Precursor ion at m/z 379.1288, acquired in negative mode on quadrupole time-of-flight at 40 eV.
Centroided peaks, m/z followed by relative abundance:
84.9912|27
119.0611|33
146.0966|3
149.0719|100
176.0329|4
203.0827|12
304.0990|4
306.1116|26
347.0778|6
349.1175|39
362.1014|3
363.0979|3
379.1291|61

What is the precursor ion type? [M-H]-. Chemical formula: C19H19F3N2O3. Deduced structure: c12ncc(NC(=O)C(C)Cc3ccc(OC(F)(F)F)cc3)cc1COCC2.
